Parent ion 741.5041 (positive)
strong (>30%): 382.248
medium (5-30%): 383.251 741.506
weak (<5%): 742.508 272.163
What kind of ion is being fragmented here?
[2M+Na]+
Anyone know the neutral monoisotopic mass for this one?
359.2573
Elemental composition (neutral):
C21H33N3O2
Ion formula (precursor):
C42H66N6NaO4+
Which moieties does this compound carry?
amide
Can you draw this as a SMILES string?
C1CCCC2(C1)CCCN(C(=O)CCc1nc(C3CCCC3)no1)CC2
What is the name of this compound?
1-{9-azaspiro[5.6]dodecan-9-yl}-3-(3-cyclopentyl-1,2,4-oxadiazol-5-yl)propan-1-one
Instrument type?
Bruker timsTOF Pro 2
CE:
20/40/60 eV combined
CCS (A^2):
273.7
